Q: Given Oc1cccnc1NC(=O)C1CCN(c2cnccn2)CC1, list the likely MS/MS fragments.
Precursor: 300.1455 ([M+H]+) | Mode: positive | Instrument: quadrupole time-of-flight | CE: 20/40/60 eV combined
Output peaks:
79.0303 / 54 C4H3N2+
108.0567 / 430 C5H6N3+
111.0564 / 383 C5H7N2O+
134.0722 / 143 C7H8N3+
162.1035 / 345 C9H12N3+
172.0879 / 58 C10H10N3+
190.0985 / 999 C10H12N3O+
300.1464 / 258 C15H18N5O2+
